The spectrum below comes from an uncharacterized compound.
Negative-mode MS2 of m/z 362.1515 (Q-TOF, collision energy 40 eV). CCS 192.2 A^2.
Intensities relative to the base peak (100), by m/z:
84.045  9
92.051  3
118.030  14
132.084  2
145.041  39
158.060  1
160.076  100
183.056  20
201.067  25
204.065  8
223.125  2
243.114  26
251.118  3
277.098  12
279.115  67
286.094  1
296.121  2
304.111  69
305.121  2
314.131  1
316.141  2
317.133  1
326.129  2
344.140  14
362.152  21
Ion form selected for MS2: [M-H]-
What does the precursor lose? H2O (water) to 344.140
Write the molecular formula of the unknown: C21H21N3O3
Structure, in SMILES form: O=C(Nc1ccccc1C(=O)NC1CC1)c1cccc(N2CCCC2=O)c1
